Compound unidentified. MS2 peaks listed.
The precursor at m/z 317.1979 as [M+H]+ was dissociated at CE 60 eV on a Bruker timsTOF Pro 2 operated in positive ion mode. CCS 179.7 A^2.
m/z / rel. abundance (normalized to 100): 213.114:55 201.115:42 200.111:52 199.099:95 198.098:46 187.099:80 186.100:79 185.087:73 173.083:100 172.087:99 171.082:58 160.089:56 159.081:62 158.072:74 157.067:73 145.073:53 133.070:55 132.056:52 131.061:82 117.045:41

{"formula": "C17H24N4O2", "groups": "aniline nitrogen, nitrile, pyridine, morpholine", "smiles": "C(#N)c1c(C)cc(N2CCOC(C)C2)nc1N1CCOC(C)C1"}
